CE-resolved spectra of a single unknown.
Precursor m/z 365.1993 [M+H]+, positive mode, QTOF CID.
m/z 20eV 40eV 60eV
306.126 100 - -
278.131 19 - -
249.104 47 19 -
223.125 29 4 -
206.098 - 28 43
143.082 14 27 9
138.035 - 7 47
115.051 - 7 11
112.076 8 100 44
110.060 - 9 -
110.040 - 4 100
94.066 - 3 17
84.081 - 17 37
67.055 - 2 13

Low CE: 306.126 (C15H17FN3O3+) most intense. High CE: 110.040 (C6H5FN+) most intense.
{"formula": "C18H25FN4O3", "name": "N1-{[ethyl(methyl)carbamoyl]methyl}-N4-(4-fluorophenyl)piperidine-1,4-dicarboxamide", "smiles": "CCN(C)C(=O)CNC(=O)N1CCC(C(=O)Nc2ccc(F)cc2)CC1"}
